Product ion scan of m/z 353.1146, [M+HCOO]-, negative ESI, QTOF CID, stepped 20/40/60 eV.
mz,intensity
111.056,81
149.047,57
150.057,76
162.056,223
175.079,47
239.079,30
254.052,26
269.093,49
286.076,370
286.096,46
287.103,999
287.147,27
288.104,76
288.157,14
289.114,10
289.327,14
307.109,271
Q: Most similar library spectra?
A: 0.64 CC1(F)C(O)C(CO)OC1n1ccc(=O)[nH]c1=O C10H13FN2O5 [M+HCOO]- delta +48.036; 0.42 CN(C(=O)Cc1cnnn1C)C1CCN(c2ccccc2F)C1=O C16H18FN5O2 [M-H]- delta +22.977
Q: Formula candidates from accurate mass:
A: C12H22Cl2N4O (-2.2 ppm), C15H17FN2O4 (-2.7 ppm), C18H19ClF2 (+6.7 ppm), C18H16F4 (-7.8 ppm); 44 CHNOPSFCl formulas within 10 ppm
Q: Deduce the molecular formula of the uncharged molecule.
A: C15H17FN2O4
Q: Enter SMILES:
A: NC(=O)C1CC(F)CN1C(=O)CCc1cccc2c1OCO2
